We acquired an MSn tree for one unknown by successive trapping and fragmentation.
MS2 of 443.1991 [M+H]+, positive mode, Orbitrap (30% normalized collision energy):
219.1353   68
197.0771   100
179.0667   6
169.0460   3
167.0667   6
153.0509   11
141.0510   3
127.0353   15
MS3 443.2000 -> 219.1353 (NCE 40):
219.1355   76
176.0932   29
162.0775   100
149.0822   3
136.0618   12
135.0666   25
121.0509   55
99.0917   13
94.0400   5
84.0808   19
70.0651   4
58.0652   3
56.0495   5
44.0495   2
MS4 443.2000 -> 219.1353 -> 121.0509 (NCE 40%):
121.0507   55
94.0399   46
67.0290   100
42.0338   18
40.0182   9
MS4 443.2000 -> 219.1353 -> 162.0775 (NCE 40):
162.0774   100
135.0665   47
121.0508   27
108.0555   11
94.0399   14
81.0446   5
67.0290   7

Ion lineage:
C22H25F2N6O2+ -(C12H10F2O2)-> C10H15N6+ -(C5H10N2)-> C5H5N4+
C22H25F2N6O2+ -(C12H10F2O2)-> C10H15N6+ -(C3H7N)-> C7H8N5+
Formula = C22H24F2N6O2
Smiles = CC1CN(C(=O)C2(c3ccc(F)cc3F)CCOCC2)CCN1c1nccn2cnnc12
